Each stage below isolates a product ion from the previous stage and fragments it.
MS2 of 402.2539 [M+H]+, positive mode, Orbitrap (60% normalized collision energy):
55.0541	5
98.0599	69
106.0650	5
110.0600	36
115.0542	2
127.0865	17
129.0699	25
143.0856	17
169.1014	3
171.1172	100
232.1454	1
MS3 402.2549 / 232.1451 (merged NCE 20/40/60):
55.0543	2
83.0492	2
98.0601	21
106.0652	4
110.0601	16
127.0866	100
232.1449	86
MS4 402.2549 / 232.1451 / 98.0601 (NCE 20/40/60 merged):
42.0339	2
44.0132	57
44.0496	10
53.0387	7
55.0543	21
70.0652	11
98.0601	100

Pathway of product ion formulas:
C26H32N3O+, minus C13H14 gives C13H18N3O+, minus C8H10N2 gives C5H8NO+
formula: C26H31N3O
smiles: O=C1NCN(c2ccccc2)C12CCN(C1CCC3CCCc4cccc1c43)CC2
